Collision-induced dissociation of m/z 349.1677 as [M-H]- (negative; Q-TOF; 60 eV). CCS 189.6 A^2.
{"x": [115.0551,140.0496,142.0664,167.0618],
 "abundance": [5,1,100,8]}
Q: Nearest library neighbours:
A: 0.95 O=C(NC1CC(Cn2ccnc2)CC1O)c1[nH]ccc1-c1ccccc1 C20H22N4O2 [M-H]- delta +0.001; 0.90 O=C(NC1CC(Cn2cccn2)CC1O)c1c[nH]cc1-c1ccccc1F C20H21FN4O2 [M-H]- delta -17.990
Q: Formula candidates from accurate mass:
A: C13H22N10S (0.0 ppm), C20H22N4O2 (+2.0 ppm), C16H27FO7 (+2.6 ppm), C20H30OS2 (+3.3 ppm), C17H26ClF3N2 (+3.8 ppm); 47 CHNOPSFCl formulas within 10 ppm
Q: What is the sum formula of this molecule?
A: C20H22N4O2
Q: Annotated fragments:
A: 167.0618 C11H7N2-, 142.0664 C10H8N-
Q: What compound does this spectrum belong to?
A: rac-N-[(1R,2R)-2-hydroxy-4-[(1H-imidazol-1-yl)methyl]cyclopentyl]-4-phenyl-1H-pyrrole-3-carboxamide
Q: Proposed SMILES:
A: O=C(NC1CC(Cn2ccnc2)CC1O)c1c[nH]cc1-c1ccccc1
